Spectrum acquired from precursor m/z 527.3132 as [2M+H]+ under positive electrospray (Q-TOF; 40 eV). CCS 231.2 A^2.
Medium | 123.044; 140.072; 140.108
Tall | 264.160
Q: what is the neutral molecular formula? C15H21NO3
Fragment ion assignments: 264.160 C15H22NO3+, 140.108 C8H14NO+, 140.072 C7H10NO2+, 123.044 C7H7O2+
What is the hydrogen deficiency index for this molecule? 6
Report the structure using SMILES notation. C1CCCCC1CC(=O)NCc1cc(O)cc(O)c1
